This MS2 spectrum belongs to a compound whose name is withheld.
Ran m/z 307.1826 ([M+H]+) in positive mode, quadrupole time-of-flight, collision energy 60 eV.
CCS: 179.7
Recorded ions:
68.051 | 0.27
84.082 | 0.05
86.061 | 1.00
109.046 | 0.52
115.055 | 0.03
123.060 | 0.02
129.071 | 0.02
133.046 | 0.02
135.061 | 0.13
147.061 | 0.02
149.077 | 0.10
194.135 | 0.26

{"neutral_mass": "306.1744", "precursor_ion": "C17H24FN2O2+", "fragments": "109.046 C7H6F+, 86.061 C4H8NO+, 68.051 C4H6N+", "diagnostic_ions": "109.046 = fluorobenzyl, 84.082 = tetrahydropyridinium (piperidine type)", "formula": "C17H23FN2O2", "rdbe": "7", "groups": "amide, alcohol, secondary amine, benzene ring, piperidine, pyrrolidine, aryl fluoride", "smiles": "O=C(C1CC(O)CN1)N1CCC(Cc2cccc(F)c2)CC1"}
